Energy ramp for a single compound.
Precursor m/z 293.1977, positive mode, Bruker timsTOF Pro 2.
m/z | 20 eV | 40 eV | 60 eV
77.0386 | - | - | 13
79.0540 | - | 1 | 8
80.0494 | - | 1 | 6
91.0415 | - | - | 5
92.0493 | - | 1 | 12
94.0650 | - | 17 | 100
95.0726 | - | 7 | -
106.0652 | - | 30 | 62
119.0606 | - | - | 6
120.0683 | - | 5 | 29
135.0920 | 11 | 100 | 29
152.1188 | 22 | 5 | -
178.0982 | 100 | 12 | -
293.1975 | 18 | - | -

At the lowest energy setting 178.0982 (C9H12N3O+) is the base peak; at the highest, 94.0650 (C6H8N+) is.
1. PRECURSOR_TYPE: [M+H]+
2. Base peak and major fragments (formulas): 178.0982 C9H12N3O+, 152.1188 C8H14N3+, 135.0920 C8H11N2+, 120.0683 C7H8N2+, 106.0652 C7H8N+, 94.0650 C6H8N+, 92.0493 C6H6N+, 77.0386 C6H5+
3. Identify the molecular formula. C15H24N4O2
4. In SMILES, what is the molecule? COCC(NC(=O)NCc1cccc(N(C)C)n1)C1CC1
